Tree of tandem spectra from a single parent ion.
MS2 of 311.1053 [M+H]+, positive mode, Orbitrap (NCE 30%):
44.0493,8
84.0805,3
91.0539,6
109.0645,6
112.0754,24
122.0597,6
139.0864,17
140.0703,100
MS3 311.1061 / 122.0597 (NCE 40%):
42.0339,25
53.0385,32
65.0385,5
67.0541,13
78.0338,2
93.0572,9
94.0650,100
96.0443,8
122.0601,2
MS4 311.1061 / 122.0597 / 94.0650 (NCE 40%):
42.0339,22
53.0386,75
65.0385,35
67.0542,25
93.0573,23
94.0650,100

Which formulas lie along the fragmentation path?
C14H19N2O4S+, minus C7H11NO3S gives C7H8NO+, minus CO gives C6H8N+
1. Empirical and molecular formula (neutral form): C14H18N2O4S
2. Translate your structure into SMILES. Cc1ccccc1S(=O)(=O)NC(=O)C1CCN(C)C(=O)C1
